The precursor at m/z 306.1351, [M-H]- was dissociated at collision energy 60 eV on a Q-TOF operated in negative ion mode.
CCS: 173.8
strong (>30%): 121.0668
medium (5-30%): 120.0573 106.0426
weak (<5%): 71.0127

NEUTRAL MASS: 307.1420
CANDIDATE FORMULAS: C16H21NO5 (+1.3 ppm), C9H19ClFN9 (-4.0 ppm), C11H22ClN5O3 (+4.1 ppm), C10H22N5O4P (+4.7 ppm), C17H22FNOS (+5.7 ppm); 25 CHNOPSFCl formulas within 10 ppm
FORMULA: C16H21NO5
FRAGMENTS: 121.0668 C8H9O-, 120.0573 C8H8O-, 106.0426 C7H6O-
GROUPS: carboxylic acid, amide, benzene ring, morpholine
NAME: 4-[3-(3,5-dimethylphenoxy)propanoyl]morpholine-3-carboxylic acid
SMILES: Cc1cc(C)cc(OCCC(=O)N2CCOCC2C(=O)O)c1
